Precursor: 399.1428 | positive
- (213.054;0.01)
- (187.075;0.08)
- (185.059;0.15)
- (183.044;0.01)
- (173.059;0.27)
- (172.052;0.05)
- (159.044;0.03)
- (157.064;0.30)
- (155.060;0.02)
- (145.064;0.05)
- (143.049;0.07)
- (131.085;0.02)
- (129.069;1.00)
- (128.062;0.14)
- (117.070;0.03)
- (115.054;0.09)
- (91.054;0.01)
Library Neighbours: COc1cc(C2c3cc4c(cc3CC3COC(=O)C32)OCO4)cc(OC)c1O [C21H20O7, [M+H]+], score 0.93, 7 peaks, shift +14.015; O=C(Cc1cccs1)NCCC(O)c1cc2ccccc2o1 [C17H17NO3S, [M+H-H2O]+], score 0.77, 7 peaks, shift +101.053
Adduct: [M+H]+
Formula: C22H22O7
Precursor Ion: C22H23O7+
Fragments: 185.059 C12H9O2+; 173.059 C11H9O2+; 157.064 C11H9O+; 129.069 C10H9+; 128.062 C10H8+
Rdbe: 12
Class: Lignans, neolignans and related compounds > Lignan lactones
Groups: lactone, methoxy, benzene ring
Smiles: COc1cc(C2c3cc4c(cc3CC3COC(=O)C32)OCO4)cc(OC)c1OC
Name: Deoxypodophyllotoxin
Reported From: Anthriscus sylvestris, Podophyllum peltatum, Sinopodophyllum hexandrum, Hernandia ovigera and others
Instrument: Orbitrap ID-X
Collision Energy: NCE 60%
